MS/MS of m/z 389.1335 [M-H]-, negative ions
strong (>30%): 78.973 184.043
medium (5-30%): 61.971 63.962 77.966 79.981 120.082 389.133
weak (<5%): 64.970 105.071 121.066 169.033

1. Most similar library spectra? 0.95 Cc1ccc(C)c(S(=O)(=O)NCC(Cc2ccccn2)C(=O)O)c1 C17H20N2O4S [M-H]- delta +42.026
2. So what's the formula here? C20H23FN2O3S
3. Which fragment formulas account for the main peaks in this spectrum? 184.043 C8H10NO2S-; 120.082 C8H10N-; 79.981 H2NO2S-; 78.973 HNO2S-; 77.966 NO2S-; 63.962 O2S-; 61.971 NOS-
4. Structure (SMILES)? Cc1ccc(S(=O)(=O)NCC2CC(=O)N(Cc3ccc(F)cc3)C2)c(C)c1
5. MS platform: Orbitrap ID-X, MSn scans merged into one pseudo-MS2
6. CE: NCE 20/40/45/60 merged
